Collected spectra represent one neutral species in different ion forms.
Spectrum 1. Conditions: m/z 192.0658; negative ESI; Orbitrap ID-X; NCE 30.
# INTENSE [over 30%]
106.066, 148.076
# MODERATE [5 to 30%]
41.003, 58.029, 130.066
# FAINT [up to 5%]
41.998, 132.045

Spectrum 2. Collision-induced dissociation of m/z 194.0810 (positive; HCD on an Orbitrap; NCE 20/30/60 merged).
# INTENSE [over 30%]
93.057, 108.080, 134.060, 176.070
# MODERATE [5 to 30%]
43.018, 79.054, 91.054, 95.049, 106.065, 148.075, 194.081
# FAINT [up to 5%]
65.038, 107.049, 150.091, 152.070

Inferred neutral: 193.0731 from 192.0658 as [M-H]-, 193.0737 from 194.0810 as [M+H]+
Give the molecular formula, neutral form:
C10H11NO3
Product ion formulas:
from the [M+H]+ precursor, 176.070 C10H10NO2+; 134.060 C8H8NO+; 108.080 C7H10N+; 93.057 C6H7N+; 43.018 C2H3O+
Proposed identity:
3-ACETAMIDO-2-METHYLBENZOIC ACID
Structure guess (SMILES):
CC(=O)Nc1cccc(C(=O)O)c1C
